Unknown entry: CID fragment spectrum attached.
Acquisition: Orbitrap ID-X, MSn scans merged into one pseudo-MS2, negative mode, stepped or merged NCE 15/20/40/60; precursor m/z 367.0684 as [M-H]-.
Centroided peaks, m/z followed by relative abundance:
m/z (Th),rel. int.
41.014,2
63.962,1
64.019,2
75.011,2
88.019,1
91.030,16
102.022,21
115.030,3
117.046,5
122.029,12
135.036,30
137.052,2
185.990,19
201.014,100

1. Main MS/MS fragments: 201.014 C7H6FN2O2S-; 185.990 C6H3FN2O2S-; 135.036 C7H4FN2-; 102.022 C6H2N2-; 91.030 C5H3N2-
2. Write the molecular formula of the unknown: C15H14F2N4O3S
3. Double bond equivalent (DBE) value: 10
4. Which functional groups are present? amide, aniline nitrogen, sulfonamide, benzene ring, pyridine, aryl fluoride
5. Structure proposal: c1cc(F)cc2c1N(C)S(=O)(=O)N2CCNC(=O)c1ccncc1F
